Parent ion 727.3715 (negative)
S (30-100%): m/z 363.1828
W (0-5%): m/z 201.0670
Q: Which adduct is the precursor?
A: [2M-H]-
Q: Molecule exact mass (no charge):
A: 364.1899
Q: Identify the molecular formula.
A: C21H24N4O2
Q: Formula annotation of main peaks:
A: 363.1828 C21H23N4O2-
Q: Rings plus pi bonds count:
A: 12
Q: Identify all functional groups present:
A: amide, aniline nitrogen, nitrile, benzene ring, pyridine, pyrrolidine
Q: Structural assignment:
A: Cc1[nH]c(=O)c(C#N)c(C)c1CCC(=O)Nc1cccc(N2CCCC2)c1
Q: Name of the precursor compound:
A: 3-(5-cyano-2,4-dimethyl-6-oxo-1,6-dihydropyridin-3-yl)-N-[3-(pyrrolidin-1-yl)phenyl]propanamide
Q: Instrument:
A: Bruker timsTOF Pro 2
Q: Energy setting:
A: 40 eV
Q: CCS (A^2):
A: 257.0
